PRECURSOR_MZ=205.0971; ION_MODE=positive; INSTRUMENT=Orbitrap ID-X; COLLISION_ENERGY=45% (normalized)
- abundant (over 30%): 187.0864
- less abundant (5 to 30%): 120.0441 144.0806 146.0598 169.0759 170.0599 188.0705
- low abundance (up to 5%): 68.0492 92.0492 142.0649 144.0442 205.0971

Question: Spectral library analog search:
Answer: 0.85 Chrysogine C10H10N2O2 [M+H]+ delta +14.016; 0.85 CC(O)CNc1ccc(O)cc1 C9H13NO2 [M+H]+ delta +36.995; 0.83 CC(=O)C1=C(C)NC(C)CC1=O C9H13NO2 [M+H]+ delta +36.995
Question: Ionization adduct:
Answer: [M+H]+
Question: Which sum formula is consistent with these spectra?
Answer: C11H12N2O2
Question: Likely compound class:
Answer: Organoheterocyclic compounds / Diazanaphthalenes
Question: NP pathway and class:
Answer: Alkaloids > Anthranilic acid alkaloids
Question: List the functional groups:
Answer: alcohol; benzene ring; pyrimidine
Question: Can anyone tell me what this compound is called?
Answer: Pegamine
Question: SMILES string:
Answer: OCCCc1nc(O)c2ccccc2n1
Question: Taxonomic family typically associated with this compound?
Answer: Nitrariaceae
